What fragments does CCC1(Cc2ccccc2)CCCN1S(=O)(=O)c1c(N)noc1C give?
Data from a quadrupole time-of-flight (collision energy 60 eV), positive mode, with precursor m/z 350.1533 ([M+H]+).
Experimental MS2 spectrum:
mz	Intensity
91.055	1.00
117.070	0.17
115.055	0.13
105.070	0.08
131.086	0.07
116.062	0.06
129.070	0.06
161.003	0.05
103.055	0.03
128.063	0.03
77.040	0.03
130.078	0.02
98.048	0.02
67.042	0.02
Collision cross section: 178.1
